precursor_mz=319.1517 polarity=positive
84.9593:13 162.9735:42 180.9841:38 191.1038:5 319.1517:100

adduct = [M+Na]+
candidate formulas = C16H24O5 (+0.4 ppm), C10H25N4O4P (+3.8 ppm), C17H25FOS (+4.9 ppm); 11 CHNOPSFCl formulas within 5 ppm
formula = C16H24O5
rdbe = 5
class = Sesquiterpenoids
smiles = C=CC1(C)CC(O)C(C(=C)C(=O)OC)C(O)C1C(=C)CO
name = METHYL 2-[4-ETHENYL-2,6-DIHYDROXY-3-(3-HYDROXYPROP-1-EN-2-YL)-4-METHYLCYCLOHEXYL]PROP-2-ENOATE
reported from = Centaurea aspera
instrument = Orbitrap ID-X
collision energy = NCE 30%
